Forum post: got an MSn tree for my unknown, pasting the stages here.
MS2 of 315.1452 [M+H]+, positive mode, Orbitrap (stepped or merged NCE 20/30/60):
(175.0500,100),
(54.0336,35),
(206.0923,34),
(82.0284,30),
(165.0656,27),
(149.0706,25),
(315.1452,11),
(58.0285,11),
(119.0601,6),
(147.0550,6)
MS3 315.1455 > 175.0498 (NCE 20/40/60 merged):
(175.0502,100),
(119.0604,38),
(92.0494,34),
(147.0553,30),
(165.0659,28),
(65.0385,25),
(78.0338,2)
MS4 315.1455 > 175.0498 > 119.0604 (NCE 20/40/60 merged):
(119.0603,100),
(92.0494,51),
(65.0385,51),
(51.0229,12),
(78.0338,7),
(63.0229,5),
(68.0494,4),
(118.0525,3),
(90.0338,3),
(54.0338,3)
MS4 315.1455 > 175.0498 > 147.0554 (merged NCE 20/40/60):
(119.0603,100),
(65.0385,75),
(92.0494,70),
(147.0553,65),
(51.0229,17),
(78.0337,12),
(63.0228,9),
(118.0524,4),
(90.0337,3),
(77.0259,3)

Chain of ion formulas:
C16H19N4O3+ -(C7H12N2O)-> C9H7N2O2+ -(C2O2)-> C7H7N2+
C16H19N4O3+ -(C7H12N2O)-> C9H7N2O2+ -(CO)-> C8H7N2O+
Which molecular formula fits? C16H18N4O3. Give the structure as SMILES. CCc1nocc1CN(C)C(=O)c1ccc2[nH]c(=O)n(C)c2c1.
